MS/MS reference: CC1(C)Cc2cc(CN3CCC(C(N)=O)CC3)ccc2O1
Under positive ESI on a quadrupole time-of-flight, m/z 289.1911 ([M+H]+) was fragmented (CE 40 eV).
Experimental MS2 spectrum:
91.0545 ... 6 [C7H7+]
119.0496 ... 14 [C8H7O+]
133.0653 ... 2 [C9H9O+]
143.0862 ... 4 [C11H11+]
161.0970 ... 100 [C11H13O+]
